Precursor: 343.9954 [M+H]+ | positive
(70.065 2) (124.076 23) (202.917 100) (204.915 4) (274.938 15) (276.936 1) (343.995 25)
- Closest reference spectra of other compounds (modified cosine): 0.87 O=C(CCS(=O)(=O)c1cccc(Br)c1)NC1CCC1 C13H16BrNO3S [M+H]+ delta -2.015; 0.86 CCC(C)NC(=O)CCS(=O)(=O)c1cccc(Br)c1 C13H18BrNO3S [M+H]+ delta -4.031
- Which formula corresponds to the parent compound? C13H14BrNO3S
- Precursor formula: C13H15BrNO3S+
- In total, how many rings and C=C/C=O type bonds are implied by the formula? 7
- Give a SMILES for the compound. C#CCN(C)C(=O)CCS(=O)(=O)c1cccc(Br)c1
- MS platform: Bruker timsTOF Pro 2
- Collision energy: 20 eV
- Collision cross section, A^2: 169.7
